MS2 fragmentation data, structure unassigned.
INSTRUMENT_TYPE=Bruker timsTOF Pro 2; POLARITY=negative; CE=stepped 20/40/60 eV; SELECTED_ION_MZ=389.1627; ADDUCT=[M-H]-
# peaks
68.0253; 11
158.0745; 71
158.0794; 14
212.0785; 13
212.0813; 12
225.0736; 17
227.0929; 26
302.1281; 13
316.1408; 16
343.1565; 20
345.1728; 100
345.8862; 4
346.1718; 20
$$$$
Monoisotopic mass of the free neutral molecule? 390.1692. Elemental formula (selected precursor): C22H21N4O3-. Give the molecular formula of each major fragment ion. 345.1728 C21H21N4O-, 343.1565 C21H19N4O-, 302.1281 C19H16N3O-, 227.0929 C12H11N4O-, 212.0813 C12H10N3O-, 158.0745 C9H8N3-, 68.0253 C2H2N3-. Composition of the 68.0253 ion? C2H2N3-. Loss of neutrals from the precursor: CO2 (carbon dioxide) to 345.1728; CH2O2 (formic acid (or H2O + CO)) to 343.1565. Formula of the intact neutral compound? C22H22N4O3. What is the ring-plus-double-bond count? 14. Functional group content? carboxylic acid; amide; benzene ring; piperidine. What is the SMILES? Cc1cc(-n2cncn2)ccc1C(=O)N1CCC(C(=O)O)(c2ccccc2)CC1. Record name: 1-[2-methyl-4-(1H-1,2,4-triazol-1-yl)benzoyl]-4-phenylpiperidine-4-carboxylic acid.
